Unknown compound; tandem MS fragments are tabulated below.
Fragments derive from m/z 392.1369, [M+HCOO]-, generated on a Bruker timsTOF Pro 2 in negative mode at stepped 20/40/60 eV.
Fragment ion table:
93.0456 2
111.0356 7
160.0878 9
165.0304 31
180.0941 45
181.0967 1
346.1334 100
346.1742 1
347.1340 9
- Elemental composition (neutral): C16H18FN5O3
- Notes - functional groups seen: amide, urea, pyridine, piperazine, furan, aryl fluoride
- Suggested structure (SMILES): C(N)(=O)c1ccc(CNC(=O)N2CCN(c3ncccc3F)CC2)o1
